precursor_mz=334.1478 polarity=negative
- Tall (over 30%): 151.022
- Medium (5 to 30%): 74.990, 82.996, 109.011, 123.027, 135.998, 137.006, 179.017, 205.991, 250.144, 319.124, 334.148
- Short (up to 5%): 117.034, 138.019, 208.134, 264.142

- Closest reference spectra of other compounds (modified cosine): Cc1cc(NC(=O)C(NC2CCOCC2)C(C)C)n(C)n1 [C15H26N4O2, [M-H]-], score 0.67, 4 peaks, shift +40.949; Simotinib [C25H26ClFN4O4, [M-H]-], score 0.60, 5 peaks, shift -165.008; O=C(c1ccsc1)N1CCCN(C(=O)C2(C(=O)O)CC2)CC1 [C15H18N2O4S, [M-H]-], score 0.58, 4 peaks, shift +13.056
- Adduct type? [M-H]-
- Formula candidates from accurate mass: C18H25NO3S (-1.3 ppm), C16H19F2N5O (-2.1 ppm), C11H22FN7O2S (+3.3 ppm), C11H25N7OS2 (-3.4 ppm); 18 CHNOPSFCl formulas within 5 ppm
- Identify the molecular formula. C18H25NO3S
- Major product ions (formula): 151.022 C8H7OS-, 123.027 C7H7S-, 109.011 C6H5S-
- Which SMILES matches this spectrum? CCCCC(CC)CN1C(=O)C(O)=C(C(C)=O)C1c1cccs1
- Instrument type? Orbitrap ID-X
- Energy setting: NCE 45%
